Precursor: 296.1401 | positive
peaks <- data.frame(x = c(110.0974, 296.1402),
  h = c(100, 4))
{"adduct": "[M+H]+", "formula": "C17H17N3O2", "smiles": "c1ccc2oc(-c3noc(C45CCCN4CCC5)n3)cc2c1", "instrument": "Bruker timsTOF Pro 2", "collision_energy": "20 eV", "ccs": "175.6"}
